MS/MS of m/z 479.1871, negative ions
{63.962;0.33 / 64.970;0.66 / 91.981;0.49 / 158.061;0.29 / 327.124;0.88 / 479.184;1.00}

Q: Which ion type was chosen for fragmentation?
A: [M-H]-
Q: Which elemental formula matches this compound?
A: C24H28N6O3S
Q: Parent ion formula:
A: C24H27N6O3S-
Q: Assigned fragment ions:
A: 91.981 CH2NO2S-; 64.970 HO2S-; 63.962 O2S-
Q: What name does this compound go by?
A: Sulfatinib
Q: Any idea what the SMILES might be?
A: Cc1cc2cc(Oc3ccnc(Nc4cccc(CS(=O)(=O)NCCN(C)C)c4)n3)ccc2[nH]1
Q: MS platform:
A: Orbitrap ID-X, MSn scans merged into one pseudo-MS2
Q: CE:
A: NCE 20/30/40/60 merged
